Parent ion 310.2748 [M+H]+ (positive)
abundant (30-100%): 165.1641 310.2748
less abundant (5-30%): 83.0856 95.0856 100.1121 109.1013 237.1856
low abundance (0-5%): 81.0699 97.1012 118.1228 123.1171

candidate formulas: C19H35NO2 (+2.4 ppm)
formula: C19H35NO2
precursor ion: C19H36NO2+
fragments: 237.1856 C15H25O2+; 165.1641 C12H21+; 109.1013 C8H13+; 100.1121 C6H14N+; 83.0856 C6H11+
class: Organic acids and derivatives > Carboxylic acids and derivatives > Carboxylic acid derivatives
name: dicyclomine
smiles: CCN(CC)CCOC(=O)C1(C2CCCCC2)CCCCC1
instrument: Orbitrap ID-X
collision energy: NCE 20
